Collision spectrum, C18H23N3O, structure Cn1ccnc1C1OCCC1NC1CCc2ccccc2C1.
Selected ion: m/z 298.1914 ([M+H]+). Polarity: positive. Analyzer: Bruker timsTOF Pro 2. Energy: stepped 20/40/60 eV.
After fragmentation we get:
S above 30% of base peak: 298.1921 [C18H24N3O+]	131.0862 [C10H11+]	91.0545 [C7H7+]
M 5-30%: 280.1820 [C18H22N3+]	151.0878 [C8H11N2O+]	186.1285 [C13H16N+]	95.0608 [C5H7N2+]	123.0922 [C7H11N2+]	129.0705 [C10H9+]	113.0716 [C5H9N2O+]	150.1033 [C8H12N3+]	116.0625 [C9H8+]
CCS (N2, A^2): 166.5
